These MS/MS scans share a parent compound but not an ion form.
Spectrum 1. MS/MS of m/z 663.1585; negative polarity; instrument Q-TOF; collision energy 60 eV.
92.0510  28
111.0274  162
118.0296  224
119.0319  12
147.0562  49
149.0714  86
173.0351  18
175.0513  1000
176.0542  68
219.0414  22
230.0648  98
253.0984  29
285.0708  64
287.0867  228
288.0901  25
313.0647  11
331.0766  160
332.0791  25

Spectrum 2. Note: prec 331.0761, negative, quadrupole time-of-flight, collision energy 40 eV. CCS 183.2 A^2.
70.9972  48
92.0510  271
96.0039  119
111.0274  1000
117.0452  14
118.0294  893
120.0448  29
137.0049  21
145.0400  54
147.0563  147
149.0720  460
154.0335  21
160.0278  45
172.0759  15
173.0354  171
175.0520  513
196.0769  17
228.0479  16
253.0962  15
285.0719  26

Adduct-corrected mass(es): 332.0829 from 663.1585 as [2M-H]-, 332.0834 from 331.0761 as [M-H]-.
formula: C16H16N2O4S
fragments: from the [2M-H]- precursor, 230.0648 C13H12NOS-; 175.0513 C9H7N2O2-; 149.0714 C8H9N2O-; 118.0296 C7H4NO-; 111.0274 C6H7S-
smiles: Cc1cc(C(=O)Nc2cccc(C(=O)NCC(=O)O)c2)sc1C
